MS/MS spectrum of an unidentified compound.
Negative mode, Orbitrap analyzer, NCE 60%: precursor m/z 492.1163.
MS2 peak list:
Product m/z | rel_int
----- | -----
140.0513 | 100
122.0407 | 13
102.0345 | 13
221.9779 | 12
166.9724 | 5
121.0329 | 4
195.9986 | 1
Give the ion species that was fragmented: [M+HCOO]-
Formula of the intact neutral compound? C22H23ClFN3O2S
Inferred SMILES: CC(C)(C)c1nc(-c2cccc(Cl)c2)c(CNC(=O)Nc2ccc(CO)c(F)c2)s1
